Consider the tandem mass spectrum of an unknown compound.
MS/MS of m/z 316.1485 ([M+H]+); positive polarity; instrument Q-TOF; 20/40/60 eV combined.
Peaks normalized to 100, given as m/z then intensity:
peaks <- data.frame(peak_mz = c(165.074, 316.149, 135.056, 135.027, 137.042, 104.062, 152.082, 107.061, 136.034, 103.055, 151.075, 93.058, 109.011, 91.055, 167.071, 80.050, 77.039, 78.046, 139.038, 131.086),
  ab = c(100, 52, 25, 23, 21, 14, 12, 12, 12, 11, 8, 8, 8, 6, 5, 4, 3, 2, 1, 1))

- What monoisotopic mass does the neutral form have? 315.1405
- Molecular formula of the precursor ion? C17H22N3OS+
- Assign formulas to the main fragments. 165.074 C10H13S+, 137.042 C8H9S+, 135.056 C7H7N2O+, 135.027 C8H7S+, 104.062 C8H8+
- State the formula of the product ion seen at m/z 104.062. C8H8+
- Fragment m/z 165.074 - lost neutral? C7H9N3O
- Which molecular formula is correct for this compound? C17H21N3OS
- RDB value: 9
- Does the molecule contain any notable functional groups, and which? urea, thioether, benzene ring, pyridine
- In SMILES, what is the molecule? CCSc1ccc(C(C)NC(=O)NCc2ccncc2)cc1
